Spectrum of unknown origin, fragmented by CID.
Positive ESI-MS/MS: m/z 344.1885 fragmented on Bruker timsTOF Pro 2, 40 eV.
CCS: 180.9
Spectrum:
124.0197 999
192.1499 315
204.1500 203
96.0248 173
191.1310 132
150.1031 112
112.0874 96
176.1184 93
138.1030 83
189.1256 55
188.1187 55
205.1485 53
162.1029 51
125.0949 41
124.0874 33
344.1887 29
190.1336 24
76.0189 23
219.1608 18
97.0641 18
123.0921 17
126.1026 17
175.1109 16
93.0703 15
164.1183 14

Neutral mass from [M+H]+: 344.1885 - 1.0073 = 343.1812 Da.
Elemental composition C18H22FN5O (+1.1 ppm, RDBE 10), picked from 36 formulas within 10 ppm.
Can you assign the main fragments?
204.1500 C12H18N3+, loss of C6H5FN2O
192.1499 C11H18N3+, loss of C7H5FN2O
176.1184 C10H14N3+, loss of C8H9FN2O
150.1031 C8H12N3+, loss of C10H11FN2O
124.0197 C6H3FNO+, loss of C12H20N4
112.0874 C5H10N3+, loss of C13H13FN2O
96.0248 C5H3FN+, loss of C13H20N4O
Each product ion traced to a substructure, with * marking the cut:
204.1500 *CC(c1nc(C(C)C)n[nH]1)C(C*)C1CC1
176.1184 *C(c1nc(C(C)C)n[nH]1)C(*)C1CC1
124.0197 *C(=O)c1ccncc1F
112.0874 *c1nc(C(C)C)n[nH]1
It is 4-[(3R,4R)-3-cyclopropyl-4-[3-(propan-2-yl)-1H-1,2,4-triazol-5-yl]pyrrolidine-1-carbonyl]-3-fluoropyridine, C18H22FN5O; SMILES string CC(C)c1n[nH]c(C2CN(C(=O)c3ccncc3F)CC2C2CC2)n1.
